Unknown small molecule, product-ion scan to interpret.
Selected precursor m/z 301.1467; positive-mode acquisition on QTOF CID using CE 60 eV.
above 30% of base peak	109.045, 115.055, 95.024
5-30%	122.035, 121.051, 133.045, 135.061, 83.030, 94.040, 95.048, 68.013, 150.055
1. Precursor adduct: [M+H]+
2. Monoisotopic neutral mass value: 300.1386
3. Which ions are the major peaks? 133.045 C9H6F+; 122.035 C5H4N3O+; 121.051 C5H5N4+; 115.055 C9H7+; 109.045 C7H6F+
4. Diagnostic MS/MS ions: 109.045 = fluorobenzyl
5. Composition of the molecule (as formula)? C16H17FN4O
6. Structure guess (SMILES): Nc1ncncc1C(=O)NCC1(c2ccc(F)cc2)CCC1
